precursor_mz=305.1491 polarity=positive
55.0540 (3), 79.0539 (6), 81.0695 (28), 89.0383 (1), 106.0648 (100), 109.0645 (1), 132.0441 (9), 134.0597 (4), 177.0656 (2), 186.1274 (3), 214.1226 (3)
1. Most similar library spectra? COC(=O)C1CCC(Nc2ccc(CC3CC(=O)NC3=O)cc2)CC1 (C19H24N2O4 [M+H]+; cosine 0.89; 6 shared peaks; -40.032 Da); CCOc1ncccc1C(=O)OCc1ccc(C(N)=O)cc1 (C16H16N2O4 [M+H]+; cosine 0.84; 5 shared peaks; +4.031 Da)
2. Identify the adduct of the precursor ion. [M+H]+
3. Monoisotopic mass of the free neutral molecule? 304.1423
4. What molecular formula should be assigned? C16H20N2O4
5. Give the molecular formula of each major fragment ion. 134.0597 C8H8NO+, 132.0441 C8H6NO+, 106.0648 C7H8N+, 81.0695 C6H9+, 79.0539 C6H7+
6. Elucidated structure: NC(=O)Cc1ccc(NC(=O)C2CCCC(C(=O)O)C2)cc1
7. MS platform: Orbitrap ID-X
8. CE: 60% (normalized)
